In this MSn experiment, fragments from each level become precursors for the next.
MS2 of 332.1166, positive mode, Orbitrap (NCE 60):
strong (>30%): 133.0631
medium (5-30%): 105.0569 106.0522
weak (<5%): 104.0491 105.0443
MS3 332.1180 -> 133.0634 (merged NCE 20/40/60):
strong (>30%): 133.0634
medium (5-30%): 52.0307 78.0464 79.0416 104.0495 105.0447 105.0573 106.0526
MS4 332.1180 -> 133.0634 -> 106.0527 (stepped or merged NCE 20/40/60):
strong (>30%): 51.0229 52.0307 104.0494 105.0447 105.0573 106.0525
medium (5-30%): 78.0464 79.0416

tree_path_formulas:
C15H18N5O2S+ -(C8H11N2O2S)-> C7H7N3+ -(CHN)-> C6H6N2+
adduct: [M+H]+
formula: C15H17N5O2S
smiles: O=S(=O)(Nc1cccc2cn[nH]c12)c1ccnn1CC1CCC1
